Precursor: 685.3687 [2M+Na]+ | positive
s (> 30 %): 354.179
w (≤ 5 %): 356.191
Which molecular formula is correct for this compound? C18H25N3O3
Write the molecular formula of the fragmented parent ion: C36H50N6NaO6+
Assign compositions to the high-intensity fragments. 354.179 C18H25N3NaO3+
Instrument: Bruker timsTOF Pro 2
CE: 40 eV
Collision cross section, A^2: 266.2
